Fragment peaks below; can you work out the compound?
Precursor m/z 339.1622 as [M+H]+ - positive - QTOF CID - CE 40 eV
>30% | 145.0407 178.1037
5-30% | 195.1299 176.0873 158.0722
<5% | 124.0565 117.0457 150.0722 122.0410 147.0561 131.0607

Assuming [M+H]+, subtracting the adduct gives 339.1622 - 1.0073 = 338.1549 Da for the neutral.
Of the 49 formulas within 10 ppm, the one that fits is C19H19FN4O (+1.9 ppm, RDBE 12).
Main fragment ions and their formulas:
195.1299 C11H16FN2+, loss of C8H4N2O
178.1037 C11H13FN+, loss of C8H7N3O
176.0873 C11H11FN+, loss of C8H9N3O
145.0407 C8H5N2O+, loss of C11H15FN2
124.0565 C7H7FN+, loss of C12H13N3O
Solution: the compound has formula C19H19FN4O and SMILES O=C(NCC1CCN(c2ccccc2F)C1)c1c[nH]c2cccnc12.
